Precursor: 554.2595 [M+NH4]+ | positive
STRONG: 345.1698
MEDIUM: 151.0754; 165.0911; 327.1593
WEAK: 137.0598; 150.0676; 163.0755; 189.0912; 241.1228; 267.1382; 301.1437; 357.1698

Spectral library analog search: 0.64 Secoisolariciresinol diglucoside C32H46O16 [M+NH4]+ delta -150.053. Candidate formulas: C27H36O11 (-0.2 ppm), C13H30F6N10O6 (+0.5 ppm), C21H46ClN2O5PS2 (-3.3 ppm); 206 CHNOPSFCl formulas within 5 ppm. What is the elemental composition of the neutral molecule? C27H36O11. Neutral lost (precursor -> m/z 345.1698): C7H15NO6. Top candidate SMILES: COc1ccc(C2Oc3c(OC)cc(CCCO)cc3C2COC2OC(CO)C(O)C(O)C2O)cc1OC. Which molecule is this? [2-(3,4-Dimethoxyphenyl)-5-(3-hydroxypropyl)-7-methoxy-2,3-dihydro-1-benzofuran-3-yl]methyl hexopyranoside. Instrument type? Orbitrap ID-X. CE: merged NCE 15/20/60.
